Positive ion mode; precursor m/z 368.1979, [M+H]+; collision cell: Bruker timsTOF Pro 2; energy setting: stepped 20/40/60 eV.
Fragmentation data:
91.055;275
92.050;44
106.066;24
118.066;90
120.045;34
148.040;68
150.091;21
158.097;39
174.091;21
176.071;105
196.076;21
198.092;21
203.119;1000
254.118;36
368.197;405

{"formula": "C21H25N3O3", "smiles": "CCOc1ccccc1NC(=O)C(c1ccccc1)N1CC(C)(C(N)=O)C1"}
